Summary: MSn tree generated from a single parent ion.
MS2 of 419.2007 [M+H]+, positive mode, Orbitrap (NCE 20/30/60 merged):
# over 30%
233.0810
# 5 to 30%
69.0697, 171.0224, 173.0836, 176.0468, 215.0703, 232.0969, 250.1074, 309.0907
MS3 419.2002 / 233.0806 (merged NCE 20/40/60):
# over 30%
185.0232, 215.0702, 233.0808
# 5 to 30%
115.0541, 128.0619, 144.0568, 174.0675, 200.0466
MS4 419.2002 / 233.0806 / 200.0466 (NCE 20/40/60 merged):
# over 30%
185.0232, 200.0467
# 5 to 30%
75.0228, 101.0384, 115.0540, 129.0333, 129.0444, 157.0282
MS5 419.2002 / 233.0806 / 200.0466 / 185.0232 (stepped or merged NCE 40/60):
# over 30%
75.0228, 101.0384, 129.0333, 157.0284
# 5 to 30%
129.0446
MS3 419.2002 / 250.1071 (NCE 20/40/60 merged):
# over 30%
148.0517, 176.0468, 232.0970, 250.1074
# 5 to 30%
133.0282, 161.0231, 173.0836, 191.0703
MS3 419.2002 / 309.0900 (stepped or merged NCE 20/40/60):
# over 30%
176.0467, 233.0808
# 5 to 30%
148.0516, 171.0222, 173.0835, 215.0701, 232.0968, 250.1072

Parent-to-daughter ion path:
C22H31N2O4S+, minus C9H18N2S gives C13H13O4+, minus CH5O gives C12H8O3+, minus CH3 gives C11H5O3+
C22H31N2O4S+, minus C9H15NS gives C13H16NO4+
C22H31N2O4S+, minus C8H14 gives C14H17N2O4S+
Best-fit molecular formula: C22H30N2O4S. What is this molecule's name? 3,4-dimethylcyclohexyl 4-(2,5-dimethoxyphenyl)-6-methyl-2-thioxo-1,2,3,4-tetrahydropyrimidine-5-carboxylate. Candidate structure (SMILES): COc1ccc(OC)c(C2NC(=S)NC(C)=C2C(=O)OC2CCC(C)C(C)C2)c1.
